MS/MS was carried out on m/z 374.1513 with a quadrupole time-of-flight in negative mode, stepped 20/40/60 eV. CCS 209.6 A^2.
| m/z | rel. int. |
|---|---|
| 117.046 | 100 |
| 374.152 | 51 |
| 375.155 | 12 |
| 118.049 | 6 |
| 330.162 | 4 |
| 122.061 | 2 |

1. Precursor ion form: [M-H]-
2. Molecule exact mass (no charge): 375.1583
3. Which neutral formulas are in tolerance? C22H21N3O3 (+0.8 ppm), C14H31ClNO6P (+2.2 ppm), C14H25F4N3O2S (-4.8 ppm), C13H24F3N3O6 (-8.4 ppm); 84 CHNOPSFCl formulas within 10 ppm
4. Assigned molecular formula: C22H21N3O3
5. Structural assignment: O=C(O)C12CC(C(=O)NCc3cccc(Cn4cnc5ccccc54)c3)(C1)C2
